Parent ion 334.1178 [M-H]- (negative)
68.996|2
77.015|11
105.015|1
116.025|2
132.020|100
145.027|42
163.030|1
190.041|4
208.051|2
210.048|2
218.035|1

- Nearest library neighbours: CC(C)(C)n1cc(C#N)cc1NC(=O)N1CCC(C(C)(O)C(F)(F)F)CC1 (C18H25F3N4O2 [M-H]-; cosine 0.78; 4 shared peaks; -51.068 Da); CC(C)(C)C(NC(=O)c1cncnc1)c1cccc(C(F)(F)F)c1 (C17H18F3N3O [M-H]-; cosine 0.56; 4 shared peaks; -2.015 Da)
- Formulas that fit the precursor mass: C17H16F3N3O (+1.6 ppm), C13H18N7O2P (-2.6 ppm), C9H15F2N9O3 (-4.5 ppm), C13H25Cl2F2NO2 (+6.1 ppm), C12H19F2N5O2S (+6.9 ppm); 57 CHNOPSFCl formulas within 10 ppm
- Elemental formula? C17H16F3N3O
- What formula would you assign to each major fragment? 190.041 C12H4N3-; 145.027 C7H4F3-; 132.020 C6H2N3O-
- Output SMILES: CC(C)(C)n1cc(C#N)cc1NC(=O)c1ccccc1C(F)(F)F
- Instrument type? Bruker timsTOF Pro 2
- Energy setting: 60 eV
- Collision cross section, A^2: 175.8
